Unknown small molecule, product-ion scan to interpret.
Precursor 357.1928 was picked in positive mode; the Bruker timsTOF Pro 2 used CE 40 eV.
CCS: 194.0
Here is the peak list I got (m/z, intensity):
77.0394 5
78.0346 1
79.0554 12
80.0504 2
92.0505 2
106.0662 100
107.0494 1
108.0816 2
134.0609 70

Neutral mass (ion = [M+H]+): 357.1928 - 1.0073 = 356.1855 Da.
50 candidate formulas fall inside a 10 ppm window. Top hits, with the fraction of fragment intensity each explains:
C12H24N10OS 0.0 ppm, 100%
C16H25FN4O4 -1.3 ppm, 100%
C19H24N4O3 +1.9 ppm, 100%
Fragment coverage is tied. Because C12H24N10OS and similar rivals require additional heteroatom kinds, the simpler C19H24N4O3 is chosen (+1.9 ppm; RDBE 10).
Key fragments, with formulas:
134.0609 C8H8NO+, loss of C11H17N3O2
106.0662 C7H8N+, loss of C12H17N3O3
79.0554 C6H7+, loss of C13H18N4O3
77.0394 C6H5+, loss of C13H20N4O3
Possible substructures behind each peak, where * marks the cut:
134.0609 *C(=O)c1cccn1C1CC1
106.0662 *c1cccn1C1CC1
All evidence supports C19H24N4O3 with the connectivity O=C(NCC1CC(c2nc(C3CC3)no2)CC1O)c1cccn1C1CC1.
